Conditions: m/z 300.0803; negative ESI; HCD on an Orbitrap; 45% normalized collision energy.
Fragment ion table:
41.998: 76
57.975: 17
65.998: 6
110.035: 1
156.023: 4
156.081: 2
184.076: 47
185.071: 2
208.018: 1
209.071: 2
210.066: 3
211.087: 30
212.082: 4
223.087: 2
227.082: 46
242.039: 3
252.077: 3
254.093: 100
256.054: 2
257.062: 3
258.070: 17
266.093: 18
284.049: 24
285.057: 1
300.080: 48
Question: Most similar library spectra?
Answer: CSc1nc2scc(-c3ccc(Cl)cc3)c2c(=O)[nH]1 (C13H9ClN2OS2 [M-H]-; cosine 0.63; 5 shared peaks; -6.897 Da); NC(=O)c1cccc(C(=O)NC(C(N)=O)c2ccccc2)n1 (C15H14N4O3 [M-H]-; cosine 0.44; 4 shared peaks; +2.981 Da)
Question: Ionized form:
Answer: [M-H]-
Question: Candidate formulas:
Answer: C8H18ClFN5O2P (+1.7 ppm), C15H15N3O2S (-3.1 ppm), C8H20N3O5PS (+4.8 ppm); 22 CHNOPSFCl formulas within 5 ppm
Question: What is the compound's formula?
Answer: C15H15N3O2S
Question: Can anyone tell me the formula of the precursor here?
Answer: C15H14N3O2S-
Question: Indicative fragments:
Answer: 41.998 = cyanate
Question: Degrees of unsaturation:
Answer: 10
Question: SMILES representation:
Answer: CSc1nc(=O)c2c([nH]1)NC(=O)CC2c1ccc(C)cc1
